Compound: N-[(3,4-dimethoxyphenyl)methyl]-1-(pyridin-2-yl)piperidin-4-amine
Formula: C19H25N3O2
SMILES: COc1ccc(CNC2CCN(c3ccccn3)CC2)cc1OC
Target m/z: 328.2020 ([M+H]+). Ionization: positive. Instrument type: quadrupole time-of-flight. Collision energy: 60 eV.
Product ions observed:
minor, 0-5%: 78.046 [C6H6+]
moderate, 5-30%: 135.044 [C8H7O2+] 91.054 [C7H7+] 90.046 [C7H6+] 106.041 105.034 [C7H5O+] 79.054 [C6H7+] 77.039 [C6H5+] 118.042 80.062 [C6H8+] 89.039 [C7H5+]
major, 30-100%: 107.049 [C7H7O+] 151.076 [C9H11O2+]
Collision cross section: 176.7
